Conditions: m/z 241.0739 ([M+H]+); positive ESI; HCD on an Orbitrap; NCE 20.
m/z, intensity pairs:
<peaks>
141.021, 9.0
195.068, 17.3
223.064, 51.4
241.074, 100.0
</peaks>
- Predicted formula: C11H13ClN2O2
- Which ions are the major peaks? 223.064 C11H12ClN2O+, 195.068 C10H12ClN2+, 141.021 C6H6ClN2+
- Groups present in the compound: carboxylic acid; pyridine; piperidine; aryl chloride
- Report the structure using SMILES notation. O=C(O)C1CCN(c2ccc(Cl)cn2)CC1
